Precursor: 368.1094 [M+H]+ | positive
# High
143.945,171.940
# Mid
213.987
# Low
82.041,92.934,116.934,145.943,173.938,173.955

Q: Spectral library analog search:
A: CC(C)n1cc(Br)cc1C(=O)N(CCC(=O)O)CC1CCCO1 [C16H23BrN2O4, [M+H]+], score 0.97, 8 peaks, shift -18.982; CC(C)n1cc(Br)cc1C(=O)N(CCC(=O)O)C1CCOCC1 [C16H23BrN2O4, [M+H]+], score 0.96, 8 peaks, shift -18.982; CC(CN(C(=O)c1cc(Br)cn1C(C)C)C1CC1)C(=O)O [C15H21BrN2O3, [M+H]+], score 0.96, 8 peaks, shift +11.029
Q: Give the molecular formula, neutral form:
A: C15H22BrN5O
Q: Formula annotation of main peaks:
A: 213.987 C8H9BrNO+; 171.940 C5H3BrNO+; 143.945 C4H3BrN+; 82.041 C3H4N3+
Q: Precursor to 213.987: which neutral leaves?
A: C7H14N4
Q: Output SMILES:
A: CC(C)n1cc(Br)cc1C(=O)NCc1ncnn1C(C)(C)C
Q: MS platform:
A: Bruker timsTOF Pro 2
Q: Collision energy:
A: 60 eV
Q: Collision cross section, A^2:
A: 187.2
